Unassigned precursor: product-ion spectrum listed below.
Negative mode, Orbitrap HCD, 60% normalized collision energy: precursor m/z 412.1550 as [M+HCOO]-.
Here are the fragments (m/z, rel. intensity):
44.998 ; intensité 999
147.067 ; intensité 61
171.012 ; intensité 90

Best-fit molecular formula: C17H25N3O4S
Can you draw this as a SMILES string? N(C(=O)N1CCC(C)CC1)C1CN(S(=O)(=O)c2ccc(OC)cc2)C1
